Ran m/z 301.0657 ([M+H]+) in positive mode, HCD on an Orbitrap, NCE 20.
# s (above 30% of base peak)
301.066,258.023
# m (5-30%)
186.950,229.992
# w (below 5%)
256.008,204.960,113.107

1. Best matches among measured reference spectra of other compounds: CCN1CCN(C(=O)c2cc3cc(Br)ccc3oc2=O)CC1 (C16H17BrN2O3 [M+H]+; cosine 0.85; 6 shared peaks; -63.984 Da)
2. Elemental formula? C11H17BrN4O
3. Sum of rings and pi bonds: 5
4. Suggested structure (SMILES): CCN1CCN(C(=O)c2nn(C)cc2Br)CC1
